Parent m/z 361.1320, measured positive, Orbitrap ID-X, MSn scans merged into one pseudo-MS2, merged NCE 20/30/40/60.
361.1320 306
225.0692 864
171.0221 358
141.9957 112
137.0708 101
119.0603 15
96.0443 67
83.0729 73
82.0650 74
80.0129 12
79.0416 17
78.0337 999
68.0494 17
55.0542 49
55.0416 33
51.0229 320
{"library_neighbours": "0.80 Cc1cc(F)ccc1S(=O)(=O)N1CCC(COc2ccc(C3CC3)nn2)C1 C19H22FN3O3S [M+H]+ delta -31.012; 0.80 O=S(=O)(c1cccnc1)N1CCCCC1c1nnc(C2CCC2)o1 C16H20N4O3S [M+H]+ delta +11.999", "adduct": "[M+H]+", "neutral_mass": "360.1256", "candidate_formulas": "C13H25FO8S (-1.9 ppm), C17H20N4O3S (-2.5 ppm), C16H28Cl2F2S (-2.7 ppm), C11H25ClN4O5S (+3.6 ppm), C13H23ClF2N2O5 (-4.5 ppm); 47 CHNOPSFCl formulas within 5 ppm", "formula": "C17H20N4O3S", "rdbe": "10", "smiles": "O=S(=O)(c1cccnc1)N1CCC(COc2ccc(C3CC3)nn2)C1"}
